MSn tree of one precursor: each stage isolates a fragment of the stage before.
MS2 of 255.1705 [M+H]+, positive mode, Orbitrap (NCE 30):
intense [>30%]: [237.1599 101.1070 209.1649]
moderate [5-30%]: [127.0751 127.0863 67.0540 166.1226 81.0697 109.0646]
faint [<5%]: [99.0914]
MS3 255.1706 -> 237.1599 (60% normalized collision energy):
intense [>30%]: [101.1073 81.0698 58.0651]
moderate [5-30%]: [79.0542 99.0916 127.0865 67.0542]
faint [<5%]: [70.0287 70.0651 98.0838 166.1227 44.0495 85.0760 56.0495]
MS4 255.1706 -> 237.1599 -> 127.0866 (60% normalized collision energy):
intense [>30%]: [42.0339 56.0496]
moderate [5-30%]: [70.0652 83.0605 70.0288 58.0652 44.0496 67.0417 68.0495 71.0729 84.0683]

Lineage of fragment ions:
C13H23N2O3+ -(H2O)-> C13H21N2O2+ -(C7H10O)-> C6H11N2O+
1. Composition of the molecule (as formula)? C13H22N2O3
2. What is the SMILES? CN1CCN(C(=O)CC2(C(=O)O)CCCC2)CC1
